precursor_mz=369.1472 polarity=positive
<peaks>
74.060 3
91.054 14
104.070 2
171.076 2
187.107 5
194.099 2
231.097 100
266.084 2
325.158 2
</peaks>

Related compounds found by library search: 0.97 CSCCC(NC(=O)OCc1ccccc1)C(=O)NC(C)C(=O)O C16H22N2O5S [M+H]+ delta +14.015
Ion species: [M+H]+
Formula: C17H24N2O5S
Formula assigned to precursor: C17H25N2O5S+
Molecular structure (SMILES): COC(=O)C(C)NC(=O)C(CCSC)NC(=O)OCc1ccccc1
Instrument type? Orbitrap ID-X
Which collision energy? NCE 15
